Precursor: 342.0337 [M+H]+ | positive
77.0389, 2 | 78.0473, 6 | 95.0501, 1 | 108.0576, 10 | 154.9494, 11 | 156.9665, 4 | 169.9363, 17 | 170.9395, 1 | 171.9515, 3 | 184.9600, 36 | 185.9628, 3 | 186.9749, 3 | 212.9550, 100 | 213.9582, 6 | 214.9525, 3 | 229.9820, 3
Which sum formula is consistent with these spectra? C14H16BrNO4
Report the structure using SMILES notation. c1(OC)ccc(Br)c(C(=O)NC(C)(C(=O)O)C2CC2)c1
MS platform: Bruker timsTOF Pro 2
Collision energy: 40 eV
CCS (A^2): 163.0
